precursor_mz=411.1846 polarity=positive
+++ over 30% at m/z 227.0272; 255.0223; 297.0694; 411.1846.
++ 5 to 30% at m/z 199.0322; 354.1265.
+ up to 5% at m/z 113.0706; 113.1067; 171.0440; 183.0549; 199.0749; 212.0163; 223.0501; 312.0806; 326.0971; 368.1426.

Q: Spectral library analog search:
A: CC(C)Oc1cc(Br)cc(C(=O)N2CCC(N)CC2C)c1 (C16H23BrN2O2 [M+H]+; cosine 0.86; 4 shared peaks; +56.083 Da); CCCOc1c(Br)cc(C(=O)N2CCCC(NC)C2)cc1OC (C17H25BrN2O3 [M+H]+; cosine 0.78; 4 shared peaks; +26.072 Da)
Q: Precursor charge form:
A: [M+H]+
Q: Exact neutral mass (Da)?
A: 410.1776
Q: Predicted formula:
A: C22H26N4O2S
Q: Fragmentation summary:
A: 354.1265 C19H20N3O2S+, 312.0806 C16H14N3O2S+, 297.0694 C16H13N2O2S+, 255.0223 C13H7N2O2S+, 227.0272 C12H7N2OS+, 212.0163 C12H6NOS+, 199.0322 C11H7N2S+
Q: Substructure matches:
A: amide; lactam; tertiary amine; benzene ring; pyridine
Q: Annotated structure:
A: CC(C)N1C(=O)c2cccnc2Sc2cc(C(=O)N3CCCN(C)CC3)ccc21
Q: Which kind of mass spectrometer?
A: Orbitrap ID-X
Q: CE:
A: NCE 20/45/60 merged
